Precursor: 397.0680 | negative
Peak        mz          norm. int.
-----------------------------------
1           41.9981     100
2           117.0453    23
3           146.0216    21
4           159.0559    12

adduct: [M+Cl]-
formula: C17H13F3N4O2
rdbe: 12
groups: amide; benzene ring; pyridine; trifluoromethyl
smiles: O=C(NCCc1nnc(-c2ccccc2)o1)c1ccnc(C(F)(F)F)c1
instrument: Orbitrap ID-X
collision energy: NCE 60%
